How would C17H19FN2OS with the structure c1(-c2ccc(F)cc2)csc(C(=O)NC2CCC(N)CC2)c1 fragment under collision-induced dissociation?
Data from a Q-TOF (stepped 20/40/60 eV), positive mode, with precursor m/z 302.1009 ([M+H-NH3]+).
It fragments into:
77.039 [4] = C6H5+, 79.055 [15] = C6H7+, 81.070 [30] = C6H9+, 115.055 [11], 133.045 [50], 135.060 [4], 146.053 [10], 159.027 [5] = C10H7S+, 177.017 [5] = C10H6FS+, 179.033 [23] = C10H8FS+, 205.012 [92] = C11H6FOS+, 207.009 [6], 222.039 [38] = C11H9FNOS+, 302.101 [100] = C17H17FNOS+
CCS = 174.1
